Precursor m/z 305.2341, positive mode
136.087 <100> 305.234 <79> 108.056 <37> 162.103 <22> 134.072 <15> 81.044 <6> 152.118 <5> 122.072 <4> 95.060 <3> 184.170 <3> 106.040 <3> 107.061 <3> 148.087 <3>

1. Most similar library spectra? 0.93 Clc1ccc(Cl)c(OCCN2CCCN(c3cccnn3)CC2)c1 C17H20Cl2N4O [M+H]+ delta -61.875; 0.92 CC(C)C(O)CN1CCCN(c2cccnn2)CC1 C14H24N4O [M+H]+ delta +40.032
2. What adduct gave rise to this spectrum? [M+H]+
3. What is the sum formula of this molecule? C17H28N4O
4. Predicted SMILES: OC(CN1CCCN(c2cccnn2)CC1)C1CCCCC1
5. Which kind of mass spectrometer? Bruker timsTOF Pro 2
6. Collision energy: 20/40/60 eV combined
7. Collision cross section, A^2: 173.0
